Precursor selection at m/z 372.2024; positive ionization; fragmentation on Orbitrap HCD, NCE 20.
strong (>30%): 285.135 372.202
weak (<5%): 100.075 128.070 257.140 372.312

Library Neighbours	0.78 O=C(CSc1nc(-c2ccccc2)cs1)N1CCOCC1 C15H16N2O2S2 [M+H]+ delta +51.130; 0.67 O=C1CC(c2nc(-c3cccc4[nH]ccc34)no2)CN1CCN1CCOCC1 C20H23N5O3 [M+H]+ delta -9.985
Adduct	[M+H]+
Neutral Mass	371.1957
Candidate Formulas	C11H29N7O5S (+0.1 ppm), C14H26ClN9O (+0.6 ppm), C17H27F2N5S (-1.1 ppm), C19H25N5O3 (-1.7 ppm); 26 CHNOPSFCl formulas within 5 ppm
Formula	C19H25N5O3
Precursor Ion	C19H26N5O3+
Fragments	285.135 C15H17N4O2+; 257.140 C14H17N4O+
Smiles	Cc1cc(C)n(-c2nc3c(c(=O)n2CC(=O)N2CCOCC2)CCCC3)n1
